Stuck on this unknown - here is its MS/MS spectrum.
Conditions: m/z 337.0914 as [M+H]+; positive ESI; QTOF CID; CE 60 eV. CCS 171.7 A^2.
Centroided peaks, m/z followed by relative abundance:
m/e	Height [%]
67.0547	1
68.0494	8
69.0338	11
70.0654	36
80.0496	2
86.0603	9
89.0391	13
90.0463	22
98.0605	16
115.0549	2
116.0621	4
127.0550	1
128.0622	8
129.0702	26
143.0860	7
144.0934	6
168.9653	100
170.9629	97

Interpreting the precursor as [M+H]+ gives M = 337.0914 - 1.0073, i.e. 336.0841 Da.
Elemental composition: C16H21BrN2O, +1.2 ppm, RDBE 7.
Proposed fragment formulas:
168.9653 C7H6Br+, loss of C9H16N2O
143.0860 C11H11+, loss of C5H11BrN2O
129.0702 C10H9+, loss of C6H13BrN2O
128.0622 C10H8+, loss of C6H14BrN2O
98.0605 C5H8NO+, loss of C11H14BrN
86.0603 C4H8NO+, loss of C12H14BrN
70.0654 C4H8N+, loss of C12H14BrNO; pyrrolinium (proline/pyrrolidine immonium)
69.0338 C4H5O+, loss of C12H17BrN2
68.0494 C4H6N+, loss of C12H16BrNO
Compound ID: N-{[1-(3-bromophenyl)cyclobutyl]methyl}pyrrolidine-3-carboxamide; molecular formula C16H21BrN2O; SMILES O=C(NCC1(c2cccc(Br)c2)CCC1)C1CCNC1
Note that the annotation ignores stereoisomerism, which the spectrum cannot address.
